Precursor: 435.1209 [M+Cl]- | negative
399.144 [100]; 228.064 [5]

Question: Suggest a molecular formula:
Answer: C21H19F3N4O
Question: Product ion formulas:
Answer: 399.144 C21H18F3N4O-, 228.064 C11H9F3NO-
Question: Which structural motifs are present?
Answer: amide; benzene ring; trifluoromethyl
Question: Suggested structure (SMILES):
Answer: Cc1nc(C(NC(=O)C2CC2c2ccc(C(F)(F)F)cc2)c2ccccc2)n[nH]1
Question: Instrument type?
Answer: Orbitrap ID-X
Question: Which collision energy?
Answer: NCE 20
